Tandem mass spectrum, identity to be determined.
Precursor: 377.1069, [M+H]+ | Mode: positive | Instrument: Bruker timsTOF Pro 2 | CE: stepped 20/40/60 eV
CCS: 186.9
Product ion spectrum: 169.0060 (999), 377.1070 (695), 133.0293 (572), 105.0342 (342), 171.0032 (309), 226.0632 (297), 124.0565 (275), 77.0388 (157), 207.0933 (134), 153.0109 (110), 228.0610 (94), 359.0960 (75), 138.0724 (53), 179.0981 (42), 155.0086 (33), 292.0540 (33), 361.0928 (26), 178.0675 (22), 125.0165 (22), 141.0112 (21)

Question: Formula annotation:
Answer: C19H18ClFN2O3
Question: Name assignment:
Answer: 2-chloro-3-({[1-(2-fluorophenyl)-2-oxopyrrolidin-3-yl](methyl)amino}methyl)benzoic acid
Question: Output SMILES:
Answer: CN(Cc1cccc(C(=O)O)c1Cl)C1CCN(c2ccccc2F)C1=O
